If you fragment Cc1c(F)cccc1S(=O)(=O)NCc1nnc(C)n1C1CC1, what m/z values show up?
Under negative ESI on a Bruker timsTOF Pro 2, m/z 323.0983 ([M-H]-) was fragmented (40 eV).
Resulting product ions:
m/z 323.0974 / 18% | 228.0498 / 100% | 219.1044 / 3% | 188.0185 / 98% | 173.0076 / 55% | 164.0901 / 4% | 162.0746 / 6% | 162.0687 / 3% | 134.0407 / 5% | 125.0410 / 5% | 124.0569 / 18% | 123.0488 / 3% | 120.0129 / 2% | 117.9975 / 3% | 109.0454 / 90% | 89.0402 / 2% | 81.0454 / 81% | 64.9697 / 12% | 63.9621 / 3%
